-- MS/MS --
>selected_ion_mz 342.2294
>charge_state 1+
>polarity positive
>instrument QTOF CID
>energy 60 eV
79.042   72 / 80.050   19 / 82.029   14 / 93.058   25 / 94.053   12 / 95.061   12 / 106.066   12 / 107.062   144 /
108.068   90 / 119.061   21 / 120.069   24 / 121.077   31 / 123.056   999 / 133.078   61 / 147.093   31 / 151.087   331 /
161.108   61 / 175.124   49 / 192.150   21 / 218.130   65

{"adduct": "[M+H]+", "formula": "C19H27N5O", "smiles": "CCn1nc(C)c(C(=O)NCC2CCN(c3ccncc3)CC2)c1C"}
